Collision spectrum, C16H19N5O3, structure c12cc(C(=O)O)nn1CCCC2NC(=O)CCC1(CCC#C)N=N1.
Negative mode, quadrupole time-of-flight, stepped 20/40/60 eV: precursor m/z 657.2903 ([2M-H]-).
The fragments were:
# Tall (above 30% of base peak)
328.1408 [C16H18N5O3-]
# Medium (5-30%)
657.2904	300.1344 [C16H18N3O3-]	206.0570 [C9H8N3O3-]	162.0672 [C8H8N3O-]	136.0877 [C7H10N3-]
# Short (below 5%)
134.0712 [C7H8N3-]	163.0516 [C8H7N2O2-]	93.0704 [C7H9-]	256.1468 [C15H18N3O-]	147.0556 [C8H7N2O-]
CCS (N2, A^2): 260.4
